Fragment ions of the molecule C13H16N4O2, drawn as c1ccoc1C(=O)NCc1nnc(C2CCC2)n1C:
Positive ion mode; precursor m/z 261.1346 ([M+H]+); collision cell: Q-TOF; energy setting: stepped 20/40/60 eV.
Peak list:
68.050 (13, C4H6N+), 95.013 (43, C5H3O2+), 110.072 (18, C5H8N3+), 122.072 (64, C6H8N3+), 138.103 (3, C7H12N3+), 150.103 (30, C8H12N3+), 233.104 (28, C11H13N4O2+), 261.135 (100, C13H17N4O2+)
CCS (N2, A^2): 160.9
